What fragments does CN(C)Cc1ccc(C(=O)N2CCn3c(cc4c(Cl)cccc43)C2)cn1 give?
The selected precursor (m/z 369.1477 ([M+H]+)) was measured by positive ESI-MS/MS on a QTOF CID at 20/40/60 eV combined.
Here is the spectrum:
369.148 100 C20H22ClN4O+
205.052 34
92.050 26 C6H6N+
203.038 8 C11H8ClN2+
163.087 7 C9H11N2O+
165.103 7 C9H13N2O+
204.045 6
120.045 5 C7H6NO+
296.094 4 C17H15ClN3+
260.118 3 C17H14N3+
324.090 3 C18H15ClN3O+
CCS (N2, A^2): 198.5
